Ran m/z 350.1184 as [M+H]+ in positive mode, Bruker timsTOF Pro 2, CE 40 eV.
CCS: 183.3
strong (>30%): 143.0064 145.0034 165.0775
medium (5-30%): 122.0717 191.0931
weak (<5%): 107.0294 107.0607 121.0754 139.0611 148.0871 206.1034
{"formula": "C16H17ClFN5O", "smiles": "NC(=O)c1ccc(N2CCN(Cc3ccc(F)cc3Cl)CC2)nn1"}
